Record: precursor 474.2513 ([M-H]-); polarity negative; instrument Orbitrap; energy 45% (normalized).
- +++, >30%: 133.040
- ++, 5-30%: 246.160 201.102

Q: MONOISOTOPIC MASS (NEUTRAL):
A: 475.2583
Q: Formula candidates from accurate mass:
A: C27H33N5O3 (+0.5 ppm), C22H36F3N5OS (-1.5 ppm), C19H38ClN9OS (-4.8 ppm); 62 CHNOPSFCl formulas within 5 ppm
Q: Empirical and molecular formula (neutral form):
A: C27H33N5O3
Q: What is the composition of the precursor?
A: C27H32N5O3-
Q: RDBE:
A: 14
Q: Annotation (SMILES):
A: O=C(CN1CCCCCC1)Nc1cccc(NC(=O)C2CCN(c3nc4ccccc4o3)CC2)c1
